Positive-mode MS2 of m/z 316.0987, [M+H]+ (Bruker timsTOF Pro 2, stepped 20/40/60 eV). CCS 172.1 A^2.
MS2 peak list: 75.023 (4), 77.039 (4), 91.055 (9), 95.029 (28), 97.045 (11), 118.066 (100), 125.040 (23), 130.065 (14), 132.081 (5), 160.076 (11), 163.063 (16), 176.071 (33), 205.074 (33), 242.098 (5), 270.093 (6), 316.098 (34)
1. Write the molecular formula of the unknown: C17H14FNO4
2. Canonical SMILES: O=C(O)C1CN(C(=O)COc2ccc(F)cc2)c2ccccc21
